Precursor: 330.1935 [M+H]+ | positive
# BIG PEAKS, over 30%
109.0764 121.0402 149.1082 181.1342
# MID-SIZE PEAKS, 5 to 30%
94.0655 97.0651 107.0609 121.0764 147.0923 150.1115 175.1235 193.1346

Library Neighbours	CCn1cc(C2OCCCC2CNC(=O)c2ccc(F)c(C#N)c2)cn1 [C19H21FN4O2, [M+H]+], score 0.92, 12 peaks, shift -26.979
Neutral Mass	329.1852
Candidate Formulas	C9H25ClFN9O (+2.3 ppm), C17H23N5O2 (+3.2 ppm), C14H24F5N3 (-8.6 ppm); 25 CHNOPSFCl formulas within 10 ppm
Formula	C17H23N5O2
Fragments	193.1346 C11H17N2O+; 181.1342 C10H17N2O+; 149.1082 C9H13N2+; 121.0402 C6H5N2O+; 109.0764 C6H9N2+
Groups	amide, pyrazole, pyrimidine
Smiles	CCn1cc(C2OCCCC2CNC(=O)c2cncnc2C)cn1
Instrument	Bruker timsTOF Pro 2
Collision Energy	40 eV
Ccs	184.9
